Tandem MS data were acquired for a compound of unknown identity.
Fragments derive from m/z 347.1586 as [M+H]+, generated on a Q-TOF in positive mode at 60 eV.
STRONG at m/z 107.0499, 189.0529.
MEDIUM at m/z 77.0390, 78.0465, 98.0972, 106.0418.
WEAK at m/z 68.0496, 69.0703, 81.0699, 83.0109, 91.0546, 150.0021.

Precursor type [M+H]+; M(neutral) = 347.1586 - 1.0073 = 346.1513 Da.
Taking C16H21F3N2O3 from the 67 candidates at 10 ppm (+2.6 ppm error, RDBE 6).
Which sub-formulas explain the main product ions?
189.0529 C9H8F3O+, loss of C7H14N2O2
106.0418 C7H6O+, loss of C9H16F3N2O2
98.0972 C6H12N+, loss of C10H10F3NO3
78.0465 C6H6+, loss of C10H16F3N2O3
77.0390 C6H5+, loss of C10H17F3N2O3; phenyl
Substructures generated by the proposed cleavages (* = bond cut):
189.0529 *Cc1ccc(OCC(F)(F)F)cc1
98.0972 *C(C)C1CCN(*)C1
78.0465 *c1ccc(*)cc1
77.0390 *c1ccc(*)cc1
Everything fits CC(O)C1CCN(C(=O)NCc2ccc(OCC(F)(F)F)cc2)C1, a C16H21F3N2O3 molecule.
